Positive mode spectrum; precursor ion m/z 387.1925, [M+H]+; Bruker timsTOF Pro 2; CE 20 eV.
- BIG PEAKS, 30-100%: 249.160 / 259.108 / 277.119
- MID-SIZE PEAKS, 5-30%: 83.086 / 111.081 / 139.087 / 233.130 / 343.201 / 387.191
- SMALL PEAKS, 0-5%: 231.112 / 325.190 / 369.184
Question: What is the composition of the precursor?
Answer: C21H27N2O5+
Question: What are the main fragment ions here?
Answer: 277.119 C14H17N2O4+; 259.108 C14H15N2O3+; 249.160 C14H21N2O2+
Question: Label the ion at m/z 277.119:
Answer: C14H17N2O4+
Question: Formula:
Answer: C21H26N2O5
Question: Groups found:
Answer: carboxylic acid; amide; methoxy; benzene ring
Question: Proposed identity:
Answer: 1-[(3-cyclohexaneamido-4-methoxyphenyl)carbamoyl]cyclopent-3-ene-1-carboxylic acid
Question: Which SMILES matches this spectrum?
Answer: COc1ccc(NC(=O)C2(C(=O)O)CC=CC2)cc1NC(=O)C1CCCCC1
